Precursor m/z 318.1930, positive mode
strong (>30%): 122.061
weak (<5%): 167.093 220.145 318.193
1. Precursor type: [M+H]+
2. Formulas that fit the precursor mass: C8H25ClFN9O (+0.8 ppm), C16H23N5O2 (+1.7 ppm), C11H24ClN9 (+4.4 ppm), C14H22F3N5 (+9.4 ppm), C11H21F2N9 (-9.7 ppm); 15 CHNOPSFCl formulas within 10 ppm
3. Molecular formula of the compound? C16H23N5O2
4. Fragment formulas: 167.093 C7H11N4O+; 122.061 C7H8NO+
5. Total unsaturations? 8
6. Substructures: amide; tertiary amine; piperazine
7. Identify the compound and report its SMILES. CCc1nc(CN2CCN(C(=O)c3ccc(C)n3C)CC2)no1
8. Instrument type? Bruker timsTOF Pro 2
9. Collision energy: 20 eV
10. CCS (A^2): 182.1
